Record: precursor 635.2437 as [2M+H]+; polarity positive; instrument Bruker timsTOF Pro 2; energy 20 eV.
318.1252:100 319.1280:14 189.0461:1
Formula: C16H16FN3O3
Fragments: 318.1252 C16H17FN3O3+
Smiles: O=C(O)C1CCCCN1C(=O)c1ccc(-n2cccn2)c(F)c1
